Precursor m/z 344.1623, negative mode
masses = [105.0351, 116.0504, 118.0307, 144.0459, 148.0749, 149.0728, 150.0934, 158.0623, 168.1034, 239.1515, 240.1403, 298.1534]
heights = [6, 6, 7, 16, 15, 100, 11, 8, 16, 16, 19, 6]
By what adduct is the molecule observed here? [M-H]-. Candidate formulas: C13H26F3N3O2S (-0.6 ppm), C18H23N3O4 (+2.1 ppm), C17H28ClNO4 (-3.2 ppm), C14H25FN5O2P (-9.9 ppm); 48 CHNOPSFCl formulas within 10 ppm. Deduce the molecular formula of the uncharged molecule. C18H23N3O4. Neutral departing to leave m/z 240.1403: C2H4N2O3. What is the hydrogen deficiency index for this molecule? 9. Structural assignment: N(Cc1ccc(C(=O)N2C(C(=O)O)CC3CCCCC32)cc1)C(N)=O. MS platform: Bruker timsTOF Pro 2. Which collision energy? 60 eV. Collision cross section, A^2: 179.6.
